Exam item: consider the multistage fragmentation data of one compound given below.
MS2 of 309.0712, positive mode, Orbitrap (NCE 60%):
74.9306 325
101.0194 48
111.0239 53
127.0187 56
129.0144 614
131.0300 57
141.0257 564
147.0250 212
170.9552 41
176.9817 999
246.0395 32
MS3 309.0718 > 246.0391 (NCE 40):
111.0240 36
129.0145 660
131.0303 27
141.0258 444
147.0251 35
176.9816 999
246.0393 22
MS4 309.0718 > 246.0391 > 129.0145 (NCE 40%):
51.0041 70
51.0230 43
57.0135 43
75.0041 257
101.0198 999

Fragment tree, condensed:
C11H15F2N2O4S+ -(CH5NO2)-> C10H10F2NO2S+
adduct	[M+NH4]+
formula	C11H11F2NO4S
smiles	O=C(O)C1CCCN1S(=O)(=O)c1c(F)cccc1F
